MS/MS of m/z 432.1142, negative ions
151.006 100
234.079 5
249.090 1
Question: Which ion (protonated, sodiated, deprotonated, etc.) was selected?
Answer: [M-H]-
Question: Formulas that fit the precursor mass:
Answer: C13H20ClN9O6 (-2.4 ppm), C19H18ClF2N7O (-3.4 ppm), C20H21F5NO2P (-3.5 ppm); 115 CHNOPSFCl formulas within 5 ppm
Question: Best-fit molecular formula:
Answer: C19H18ClF2N7O
Question: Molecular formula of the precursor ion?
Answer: C19H17ClF2N7O-
Question: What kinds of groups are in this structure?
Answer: tertiary amine; urea; benzene ring; piperazine; aryl fluoride; aryl chloride
Question: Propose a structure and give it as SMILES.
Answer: O=C(Nc1c(F)cccc1F)N1CCN(Cc2nnnn2-c2ccc(Cl)cc2)CC1
Question: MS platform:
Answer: Orbitrap ID-X
Question: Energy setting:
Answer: 30% (normalized)
